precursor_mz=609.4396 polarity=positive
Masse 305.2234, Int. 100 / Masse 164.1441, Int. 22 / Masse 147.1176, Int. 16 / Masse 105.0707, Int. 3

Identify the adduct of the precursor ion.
[2M+H]+
Which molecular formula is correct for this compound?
C18H28N2O2
Annotate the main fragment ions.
305.2234 C18H29N2O2+; 164.1441 C11H18N+; 147.1176 C11H15+
What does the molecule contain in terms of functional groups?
alcohol; urea; benzene ring
Structure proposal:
Cc1cccc(C(C)(C)CNC(=O)NC2CCC(O)CC2)c1
Substance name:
1-(4-hydroxycyclohexyl)-3-[2-methyl-2-(3-methylphenyl)propyl]urea
MS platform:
Bruker timsTOF Pro 2
Which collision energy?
40 eV
CCS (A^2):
262.8
